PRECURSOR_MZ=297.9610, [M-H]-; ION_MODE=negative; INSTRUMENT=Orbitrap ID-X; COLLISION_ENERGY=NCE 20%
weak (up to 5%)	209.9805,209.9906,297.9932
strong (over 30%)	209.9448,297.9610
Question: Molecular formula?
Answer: C8H10ClNO5S2
Question: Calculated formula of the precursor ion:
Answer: C8H9ClNO5S2-
Question: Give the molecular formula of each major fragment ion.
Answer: 209.9448 C5H5ClNO2S2-
Question: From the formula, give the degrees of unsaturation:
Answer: 4
Question: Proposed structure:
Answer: Cc1cc(S(=O)(=O)NCC(O)C(=O)O)sc1Cl
